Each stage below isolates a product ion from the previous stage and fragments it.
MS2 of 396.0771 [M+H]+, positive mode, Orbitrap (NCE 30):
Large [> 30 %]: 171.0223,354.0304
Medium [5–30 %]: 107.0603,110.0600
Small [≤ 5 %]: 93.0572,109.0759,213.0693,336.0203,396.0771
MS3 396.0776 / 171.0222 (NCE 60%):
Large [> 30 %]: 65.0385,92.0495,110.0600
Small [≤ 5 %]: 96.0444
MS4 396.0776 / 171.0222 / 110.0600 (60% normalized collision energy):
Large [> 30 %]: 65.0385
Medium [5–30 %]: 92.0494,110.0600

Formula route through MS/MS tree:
C17H19ClN3O4S+, minus C11H12ClNO2 gives C6H7N2O2S+
Assigned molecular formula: C17H18ClN3O4S. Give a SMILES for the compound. CC(C)N(Cc1ccccn1)S(=O)(=O)c1cc2c(cc1Cl)NC(=O)CO2.
